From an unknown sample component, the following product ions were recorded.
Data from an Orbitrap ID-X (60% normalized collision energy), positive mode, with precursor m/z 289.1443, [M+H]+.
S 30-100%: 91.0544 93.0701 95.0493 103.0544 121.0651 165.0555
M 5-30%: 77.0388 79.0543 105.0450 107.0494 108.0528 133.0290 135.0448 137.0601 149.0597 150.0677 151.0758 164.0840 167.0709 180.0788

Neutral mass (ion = [M+H]+): 289.1443 - 1.0073 = 288.1370 Da.
Mass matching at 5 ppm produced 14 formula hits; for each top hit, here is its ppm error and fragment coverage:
C10H20N6O2S +0.6 ppm, 96%
C17H20O4 +3.0 ppm, 96%
C15H22F2OS +3.8 ppm, 83%
Equal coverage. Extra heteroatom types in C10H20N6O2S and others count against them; C17H20O4 stands (+3.0 ppm, RDBE 8).
Peak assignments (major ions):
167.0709 C9H11O3+, loss of C8H10O
165.0555 C9H9O3+, loss of C8H12O
133.0290 C8H5O2+, loss of C9H16O2
121.0651 C8H9O+, loss of C9H12O3; methoxybenzyl
107.0494 C7H7O+, loss of C10H14O3; hydroxybenzyl
103.0544 C8H7+, loss of C9H14O4
95.0493 C6H7O+, loss of C11H14O3
93.0701 C7H9+, loss of C10H12O4
91.0544 C7H7+, loss of C10H14O4; benzyl/tropylium
Annotated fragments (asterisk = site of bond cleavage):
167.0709 *c1cc(OC)c(OC)c(OC)c1
165.0555 *c1cc(OC)c(OC)c(OC)c1
121.0651 *CCc1ccccc1O
107.0494 *Cc1ccccc1O
Molecule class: Phenylpropanoids and polyketides > Stilbenes
Best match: Batatasin V (C17H20O4), SMILES COc1cc(CCc2ccccc2O)cc(OC)c1OC
